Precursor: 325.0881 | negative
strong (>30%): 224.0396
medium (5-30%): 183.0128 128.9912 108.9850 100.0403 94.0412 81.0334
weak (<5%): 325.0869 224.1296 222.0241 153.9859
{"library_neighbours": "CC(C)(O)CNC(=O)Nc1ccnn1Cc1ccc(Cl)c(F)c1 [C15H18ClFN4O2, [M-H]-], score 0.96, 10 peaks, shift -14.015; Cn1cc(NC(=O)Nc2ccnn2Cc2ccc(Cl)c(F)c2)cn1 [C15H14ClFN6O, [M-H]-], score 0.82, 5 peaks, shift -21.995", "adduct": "[M-H]-", "neutral_mass": "326.0946", "formula": "C14H16ClFN4O2", "fragments": "224.0396 C10H8ClFN3-, 100.0403 C4H6NO2-, 94.0412 C4H4N3-", "smiles": "CC(CO)NC(=O)Nc1ccnn1Cc1ccc(Cl)c(F)c1", "instrument": "Bruker timsTOF Pro 2", "collision_energy": "20/40/60 eV combined", "ccs": "174.9"}
